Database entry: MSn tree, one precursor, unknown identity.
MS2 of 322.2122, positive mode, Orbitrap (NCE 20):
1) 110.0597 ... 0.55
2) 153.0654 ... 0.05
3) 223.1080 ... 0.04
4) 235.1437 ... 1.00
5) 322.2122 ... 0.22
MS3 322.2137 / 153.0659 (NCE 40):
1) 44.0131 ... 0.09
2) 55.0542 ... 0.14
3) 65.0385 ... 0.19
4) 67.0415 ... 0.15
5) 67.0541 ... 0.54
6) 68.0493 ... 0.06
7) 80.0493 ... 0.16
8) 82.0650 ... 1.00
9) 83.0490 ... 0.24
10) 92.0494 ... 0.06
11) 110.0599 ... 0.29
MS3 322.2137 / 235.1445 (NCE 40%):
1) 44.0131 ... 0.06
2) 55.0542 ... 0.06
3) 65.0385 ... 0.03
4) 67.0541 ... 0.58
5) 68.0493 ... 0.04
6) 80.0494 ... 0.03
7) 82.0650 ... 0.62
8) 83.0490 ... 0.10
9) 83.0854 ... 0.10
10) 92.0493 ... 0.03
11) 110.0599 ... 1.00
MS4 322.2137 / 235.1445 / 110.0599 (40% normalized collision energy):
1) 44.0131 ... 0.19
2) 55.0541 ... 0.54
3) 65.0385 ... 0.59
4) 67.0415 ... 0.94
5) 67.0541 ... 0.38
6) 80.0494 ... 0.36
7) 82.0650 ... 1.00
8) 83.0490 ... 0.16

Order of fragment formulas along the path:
C17H28N3O3+, minus C10H19NO gives C7H9N2O2+
C17H28N3O3+, minus C4H9NO gives C13H19N2O2+, minus C7H11NO gives C6H8NO+
Q: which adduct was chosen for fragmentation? [M+H]+
Formula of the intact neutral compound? C17H27N3O3
Deduced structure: O=C(NCC(c1ccco1)N1CCOCC1)NC1CCCCC1
